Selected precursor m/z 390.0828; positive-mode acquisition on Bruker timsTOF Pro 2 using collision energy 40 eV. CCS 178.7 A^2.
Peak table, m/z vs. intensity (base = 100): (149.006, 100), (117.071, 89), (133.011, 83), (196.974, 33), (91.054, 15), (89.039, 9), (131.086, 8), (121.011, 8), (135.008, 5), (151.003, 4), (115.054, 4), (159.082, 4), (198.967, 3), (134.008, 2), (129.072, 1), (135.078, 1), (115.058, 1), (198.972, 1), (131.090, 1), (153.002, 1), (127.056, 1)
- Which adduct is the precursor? [M+H]+
- Molecular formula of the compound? C19H19NO4S2
- Major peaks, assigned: 196.974 C8H5O2S2+; 133.011 C8H5S+; 117.071 C9H9+; 91.054 C7H7+; 89.039 C7H5+
- The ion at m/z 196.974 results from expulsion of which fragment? C11H15NO2
- Diagnostic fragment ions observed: 91.054 = benzyl/tropylium
- In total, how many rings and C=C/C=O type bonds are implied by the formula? 11
- Annotation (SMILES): O=C(O)CCC(Cc1ccccc1)NS(=O)(=O)c1csc2ccccc12
